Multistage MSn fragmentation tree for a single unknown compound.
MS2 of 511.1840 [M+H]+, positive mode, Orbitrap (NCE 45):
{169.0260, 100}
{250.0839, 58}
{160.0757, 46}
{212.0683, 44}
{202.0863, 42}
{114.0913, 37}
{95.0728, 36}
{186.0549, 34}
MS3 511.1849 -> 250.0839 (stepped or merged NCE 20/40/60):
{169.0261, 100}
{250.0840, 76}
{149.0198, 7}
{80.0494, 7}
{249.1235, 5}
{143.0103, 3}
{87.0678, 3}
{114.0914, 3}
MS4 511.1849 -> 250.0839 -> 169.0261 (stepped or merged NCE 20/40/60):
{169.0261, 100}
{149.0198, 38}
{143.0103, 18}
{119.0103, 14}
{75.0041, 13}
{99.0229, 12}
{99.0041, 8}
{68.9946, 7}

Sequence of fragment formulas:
C28H26F3N2O4+ -(C14H15NO4)-> C14H11F3N+ -(C5H7N)-> C9H4F3+
{"formula": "C28H25F3N2O4", "smiles": "COc1ccc2nccc(C(=O)CCC3CCN(CC#Cc4cc(F)cc(F)c4F)CC3C(=O)O)c2c1"}
